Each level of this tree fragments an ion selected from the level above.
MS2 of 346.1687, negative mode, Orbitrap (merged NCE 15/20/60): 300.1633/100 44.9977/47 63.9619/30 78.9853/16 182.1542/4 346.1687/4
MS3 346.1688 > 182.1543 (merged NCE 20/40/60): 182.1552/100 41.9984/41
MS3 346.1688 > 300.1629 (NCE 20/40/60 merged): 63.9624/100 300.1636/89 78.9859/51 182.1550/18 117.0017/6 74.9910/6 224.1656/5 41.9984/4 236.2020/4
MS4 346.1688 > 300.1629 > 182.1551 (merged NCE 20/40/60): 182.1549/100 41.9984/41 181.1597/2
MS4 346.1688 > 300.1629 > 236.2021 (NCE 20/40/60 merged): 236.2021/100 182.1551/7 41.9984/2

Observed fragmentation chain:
C16H28NO5S- -(C5H8O4S)-> C11H20NO-
C16H28NO5S- -(CH2O2)-> C15H26NO3S- -(C4H6O2S)-> C11H20NO-
C16H28NO5S- -(CH2O2)-> C15H26NO3S- -(O2S)-> C15H26NO-
Adduct: [M+HCOO]-
Based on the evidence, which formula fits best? C15H27NO3S
Report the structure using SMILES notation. CCCCC1CCC(C(=O)NC2CCS(=O)(=O)C2)CC1
